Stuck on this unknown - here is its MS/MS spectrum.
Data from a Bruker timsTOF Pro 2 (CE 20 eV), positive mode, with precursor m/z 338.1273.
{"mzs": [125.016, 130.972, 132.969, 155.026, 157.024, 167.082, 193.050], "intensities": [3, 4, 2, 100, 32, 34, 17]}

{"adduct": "[M+H]+", "formula": "C16H20ClN3O3", "groups": "methoxy, urea, benzene ring, aryl chloride", "smiles": "COc1cc(Cl)ccc1CNC(=O)NCc1cc(C(C)C)no1"}
